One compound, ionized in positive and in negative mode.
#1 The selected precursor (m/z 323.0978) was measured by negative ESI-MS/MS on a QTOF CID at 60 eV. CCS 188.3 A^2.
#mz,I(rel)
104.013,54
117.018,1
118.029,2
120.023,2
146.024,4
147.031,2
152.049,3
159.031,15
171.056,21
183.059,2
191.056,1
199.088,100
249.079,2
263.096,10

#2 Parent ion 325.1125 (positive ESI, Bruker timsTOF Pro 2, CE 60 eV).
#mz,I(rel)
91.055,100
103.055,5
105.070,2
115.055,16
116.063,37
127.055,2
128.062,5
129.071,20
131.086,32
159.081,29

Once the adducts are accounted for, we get 324.1051 from 323.0978 as [M-H]-; 324.1052 from 325.1125 as [M+H]+.
{"formula": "C17H16N4OS", "fragments": "from the [M+H]+ precursor, 159.081 C11H11O+, 131.086 C10H11+, 129.071 C10H9+, 116.063 C9H8+, 91.055 C7H7+", "smiles": "N#Cc1c(NC(=O)c2ccc3c(c2)CCCC3)nc2n1CCS2", "name": "N-{5-cyano-2H,3H-imidazo[2,1-b][1,3]thiazol-6-yl}-5,6,7,8-tetrahydronaphthalene-2-carboxamide"}
